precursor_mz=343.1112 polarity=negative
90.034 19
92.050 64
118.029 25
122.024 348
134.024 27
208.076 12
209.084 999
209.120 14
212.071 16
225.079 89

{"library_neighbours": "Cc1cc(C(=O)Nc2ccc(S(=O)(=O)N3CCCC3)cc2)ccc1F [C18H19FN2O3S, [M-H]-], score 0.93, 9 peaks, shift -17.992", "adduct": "[M-H]-", "formula": "C18H20N2O3S", "fragments": "209.084 C14H11NO-; 92.050 C6H6N-", "smiles": "Cc1cccc(C(=O)Nc2ccc(S(=O)(=O)N3CCCC3)cc2)c1", "instrument": "Orbitrap ID-X", "collision_energy": "60% (normalized)"}
